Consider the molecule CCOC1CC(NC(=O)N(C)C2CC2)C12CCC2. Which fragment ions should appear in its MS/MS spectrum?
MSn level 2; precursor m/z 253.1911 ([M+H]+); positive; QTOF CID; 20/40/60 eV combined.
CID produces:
- +++ (over 30%): 98.060 [C5H8NO+], 72.081 [C4H10N+]
- ++ (5 to 30%): 253.191 [C14H25N2O2+], 93.070 [C7H9+], 91.054 [C7H7+], 77.039 [C6H5+]
- + (up to 5%): 207.149 [C12H19N2O+]
CCS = 157.8
